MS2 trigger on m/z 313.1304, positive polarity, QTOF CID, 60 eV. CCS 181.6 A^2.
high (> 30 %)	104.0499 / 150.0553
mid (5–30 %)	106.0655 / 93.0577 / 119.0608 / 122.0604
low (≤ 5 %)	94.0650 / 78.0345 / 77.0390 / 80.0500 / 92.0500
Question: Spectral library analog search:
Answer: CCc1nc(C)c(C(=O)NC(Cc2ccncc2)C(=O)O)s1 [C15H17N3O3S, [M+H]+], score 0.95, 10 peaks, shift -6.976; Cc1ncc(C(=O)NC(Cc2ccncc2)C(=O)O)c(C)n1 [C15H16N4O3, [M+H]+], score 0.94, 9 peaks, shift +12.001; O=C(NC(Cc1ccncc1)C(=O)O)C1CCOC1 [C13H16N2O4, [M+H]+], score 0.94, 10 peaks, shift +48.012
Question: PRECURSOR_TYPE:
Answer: [M+H]+
Question: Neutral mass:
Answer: 312.1222
Question: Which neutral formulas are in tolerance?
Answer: C14H21N2O4P (-2.5 ppm), C16H16N4O3 (+2.8 ppm), C15H21ClN2O3 (-3.0 ppm), C11H22FN2O5P (-6.1 ppm), C11H14F2N8O (-8.8 ppm); 41 CHNOPSFCl formulas within 10 ppm
Question: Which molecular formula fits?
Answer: C16H16N4O3
Question: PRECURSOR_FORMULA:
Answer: C16H17N4O3+
Question: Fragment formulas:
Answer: 150.0553 C8H8NO2+, 122.0604 C7H8NO+, 119.0608 C7H7N2+, 106.0655 C7H8N+, 104.0499 C7H6N+, 94.0650 C6H8N+, 93.0577 C6H7N+, 78.0345 C5H4N+
Question: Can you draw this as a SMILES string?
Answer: O=C(NC(Cc1ccncc1)C(=O)O)c1ccnc(C2CC2)n1
Question: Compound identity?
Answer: 2-[(2-cyclopropylpyrimidin-4-yl)formamido]-3-(pyridin-4-yl)propanoic acid
